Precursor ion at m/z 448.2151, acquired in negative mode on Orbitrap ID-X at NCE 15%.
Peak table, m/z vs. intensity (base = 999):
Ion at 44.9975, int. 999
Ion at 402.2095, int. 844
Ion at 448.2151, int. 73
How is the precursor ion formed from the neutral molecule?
[M+HCOO]-
Theoretical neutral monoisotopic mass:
403.2184
Q: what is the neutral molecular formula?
C21H27F2N5O
Assign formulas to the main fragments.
402.2095 C21H26F2N5O-
Propose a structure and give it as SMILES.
CCNc1cc(N2CCCC(CCC(=O)NCc3cc(F)cc(F)c3)C2)ncn1
